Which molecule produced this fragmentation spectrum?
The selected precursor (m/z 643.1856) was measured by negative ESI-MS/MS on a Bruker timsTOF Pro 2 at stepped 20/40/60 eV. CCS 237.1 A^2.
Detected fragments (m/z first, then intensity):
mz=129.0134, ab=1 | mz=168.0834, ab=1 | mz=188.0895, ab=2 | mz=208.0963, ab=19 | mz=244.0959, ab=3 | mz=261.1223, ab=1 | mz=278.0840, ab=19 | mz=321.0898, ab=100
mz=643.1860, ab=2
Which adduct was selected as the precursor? [2M-H]-. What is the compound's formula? C13H17F3N2O2S. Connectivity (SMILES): C1CC(C(F)(F)F)CCC1CC(=O)NCc1csc(=O)[nH]1.
